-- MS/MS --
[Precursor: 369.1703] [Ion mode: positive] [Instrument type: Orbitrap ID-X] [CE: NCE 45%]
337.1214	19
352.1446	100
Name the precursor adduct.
[M+H]+
Based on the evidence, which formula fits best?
C23H20N4O
Losses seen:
H3N (ammonia) to 352.1446
Which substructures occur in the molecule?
amide; aniline nitrogen; benzene ring; pyridine
Compound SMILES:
c1(Nc2ccc(C)c(C)c2)c(C(N)=O)cnc2cc(-c3ccncc3)ccc12
Which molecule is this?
cFMS Receptor Inhibitor II
